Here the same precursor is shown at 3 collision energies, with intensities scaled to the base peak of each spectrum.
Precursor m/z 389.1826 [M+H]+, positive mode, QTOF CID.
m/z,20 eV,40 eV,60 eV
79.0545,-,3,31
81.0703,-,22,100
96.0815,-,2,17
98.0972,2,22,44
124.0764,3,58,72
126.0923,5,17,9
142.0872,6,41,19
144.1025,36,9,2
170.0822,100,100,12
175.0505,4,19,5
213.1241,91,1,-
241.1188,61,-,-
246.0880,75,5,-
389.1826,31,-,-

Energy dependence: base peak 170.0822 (C8H12NO3+) at low CE -> 81.0703 (C6H9+) at high CE.
Question: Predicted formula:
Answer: C19H24N4O5
Question: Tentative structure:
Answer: COc1ccccc1-c1noc(C(C)NC(=O)N2CCC(C(=O)O)C(C)C2)n1
Question: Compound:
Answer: 1-({1-[3-(2-methoxyphenyl)-1,2,4-oxadiazol-5-yl]ethyl}carbamoyl)-3-methylpiperidine-4-carboxylic acid
